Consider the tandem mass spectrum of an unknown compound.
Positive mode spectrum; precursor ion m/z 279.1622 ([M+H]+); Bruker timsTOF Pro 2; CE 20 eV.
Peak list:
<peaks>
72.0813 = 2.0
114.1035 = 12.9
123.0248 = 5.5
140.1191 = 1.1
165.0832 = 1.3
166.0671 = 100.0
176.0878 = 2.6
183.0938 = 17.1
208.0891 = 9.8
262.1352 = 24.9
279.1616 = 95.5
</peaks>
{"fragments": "262.1352 C14H17FN3O+; 166.0671 C9H9FNO+; 114.1035 C5H12N3+", "neutral_losses": "H3N (ammonia) to 262.1352", "formula": "C14H19FN4O", "rdbe": "7", "smiles": "C=C(C)CNC(N)=NCCNC(=O)c1ccc(F)cc1"}
